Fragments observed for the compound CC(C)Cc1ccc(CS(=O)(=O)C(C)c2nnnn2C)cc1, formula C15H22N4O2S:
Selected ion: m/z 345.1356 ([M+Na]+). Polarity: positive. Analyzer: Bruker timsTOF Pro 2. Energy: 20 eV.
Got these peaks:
# High (above 30% of base peak)
345.1367 [C15H22N4NaO2S+]	281.1739	147.1175 [C11H15+]	134.0568
# Low (below 5%)
135.0644 [C4H8N4Na+]	133.0488 [C4H6N4Na+]	105.0702 [C8H9+]
Collision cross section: 185.3
